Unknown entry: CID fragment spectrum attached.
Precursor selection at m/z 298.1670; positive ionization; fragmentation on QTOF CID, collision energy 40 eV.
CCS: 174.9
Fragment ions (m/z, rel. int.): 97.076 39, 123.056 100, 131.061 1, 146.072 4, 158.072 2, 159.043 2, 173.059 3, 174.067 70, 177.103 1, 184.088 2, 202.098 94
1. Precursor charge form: [M+H-H2O]+
2. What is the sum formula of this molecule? C16H21N5O2
3. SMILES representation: CCn1ccnc1C1OCCC1NC(=O)c1cc(C)nc(C)n1
